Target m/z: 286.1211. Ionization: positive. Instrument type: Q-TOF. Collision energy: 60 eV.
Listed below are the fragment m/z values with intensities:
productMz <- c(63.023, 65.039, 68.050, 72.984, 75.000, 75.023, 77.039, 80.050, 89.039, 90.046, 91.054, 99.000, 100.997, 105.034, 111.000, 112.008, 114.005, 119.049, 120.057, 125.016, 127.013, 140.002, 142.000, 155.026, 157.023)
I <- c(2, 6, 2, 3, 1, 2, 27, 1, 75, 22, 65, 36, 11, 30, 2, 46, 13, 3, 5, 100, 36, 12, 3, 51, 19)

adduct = [M+H]+
formula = C14H20ClNO3
smiles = COc1ccc(Cl)c(CN2CC(OC)CC2CO)c1
